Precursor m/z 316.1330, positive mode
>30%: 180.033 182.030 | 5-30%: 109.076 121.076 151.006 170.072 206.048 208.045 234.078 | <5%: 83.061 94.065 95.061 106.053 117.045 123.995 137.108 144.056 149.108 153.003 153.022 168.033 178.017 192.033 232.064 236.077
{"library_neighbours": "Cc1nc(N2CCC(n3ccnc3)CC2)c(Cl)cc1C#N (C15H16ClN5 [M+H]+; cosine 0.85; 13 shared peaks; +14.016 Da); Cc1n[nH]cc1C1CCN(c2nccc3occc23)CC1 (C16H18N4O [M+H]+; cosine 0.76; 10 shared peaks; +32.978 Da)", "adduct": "[M+H]+", "candidate_formulas": "C16H18ClN5 (+2.1 ppm), C15H23Cl2N3 (-3.7 ppm), C8H22ClN7O2S (+4.1 ppm), C13H18FN3O5 (+8.5 ppm); 46 CHNOPSFCl formulas within 10 ppm", "formula": "C16H18ClN5", "fragments": "206.048 C10H9ClN3+, 180.033 C8H7ClN3+, 170.072 C10H8N3+, 151.006 C7H4ClN2+, 121.076 C7H9N2+, 109.076 C6H9N2+", "smiles": "Cc1nc(N2CCC(c3cnn(C)c3)CC2)c(Cl)cc1C#N", "instrument": "Bruker timsTOF Pro 2", "collision_energy": "40 eV", "ccs": "177.6"}
